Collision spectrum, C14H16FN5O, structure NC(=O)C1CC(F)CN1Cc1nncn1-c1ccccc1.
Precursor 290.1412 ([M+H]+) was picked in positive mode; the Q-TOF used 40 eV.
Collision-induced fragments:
strong (>30%): 88.0564 158.0719
medium (5-30%): 80.0503 131.0611 145.0779 146.0719 225.1144
weak (<5%): 68.0499 77.0391
CCS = 164.3
